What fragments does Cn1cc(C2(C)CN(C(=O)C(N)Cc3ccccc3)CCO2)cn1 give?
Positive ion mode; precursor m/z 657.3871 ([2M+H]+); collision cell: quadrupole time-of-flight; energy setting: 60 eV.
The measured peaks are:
# M/Z,Rel. Int.
80.050,2
83.060,2
118.065,3
120.081,40
121.075,2
123.093,14
139.087,6
164.119,10
166.135,3
182.129,100
210.124,10
230.118,4
CCS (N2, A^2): 248.1
